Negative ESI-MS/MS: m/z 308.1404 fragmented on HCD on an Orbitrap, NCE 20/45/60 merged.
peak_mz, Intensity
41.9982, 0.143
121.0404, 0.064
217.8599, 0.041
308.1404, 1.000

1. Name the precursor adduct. [M-H]-
2. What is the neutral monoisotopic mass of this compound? 309.1477
3. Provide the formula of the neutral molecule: C18H19N3O2
4. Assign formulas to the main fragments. 121.0404 C6H5N2O-, 41.9982 CNO-
5. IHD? 11
6. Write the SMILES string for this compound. c1(CN2CC(CNC(=O)c3cccnc3)CC2=O)ccccc1
